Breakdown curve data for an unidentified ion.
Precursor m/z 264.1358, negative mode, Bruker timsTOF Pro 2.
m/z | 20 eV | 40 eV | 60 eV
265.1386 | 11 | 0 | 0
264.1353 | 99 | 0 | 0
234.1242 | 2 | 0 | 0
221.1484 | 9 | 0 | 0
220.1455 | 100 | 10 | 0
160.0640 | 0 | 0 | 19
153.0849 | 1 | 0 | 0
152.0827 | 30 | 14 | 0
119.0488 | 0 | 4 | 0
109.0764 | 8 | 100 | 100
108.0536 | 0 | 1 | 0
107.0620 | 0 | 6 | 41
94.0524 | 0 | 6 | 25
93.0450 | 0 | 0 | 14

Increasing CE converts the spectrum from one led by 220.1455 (C12H18N3O-) to one led by 109.0764 (C6H9N2-).
ADDUCT	[M-H]-
FORMULA	C13H19N3O3
SMILES	Cc1nn(C)c(C)c1C(=O)N1CCC(C)(C(=O)O)C1
